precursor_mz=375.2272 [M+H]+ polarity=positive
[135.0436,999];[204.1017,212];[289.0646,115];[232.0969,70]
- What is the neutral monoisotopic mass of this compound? 374.2206
- Formula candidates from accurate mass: C16H31ClN6O2 (+0.6 ppm), C21H30N2O4 (-1.7 ppm), C13H32ClFN6O3 (-2.5 ppm), C18H31FN2O5 (-4.7 ppm); 22 CHNOPSFCl formulas within 5 ppm
- Predicted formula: C21H30N2O4
- Annotate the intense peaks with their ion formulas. 232.0969 C13H14NO3+; 204.1017 C12H14NO2+; 135.0436 C8H7O2+
- Top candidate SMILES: COc1ccc(C(=O)N2CCCC2C(=O)NCC2CCOC2C(C)C)cc1
- Which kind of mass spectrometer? Orbitrap ID-X
- Which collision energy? NCE 30%
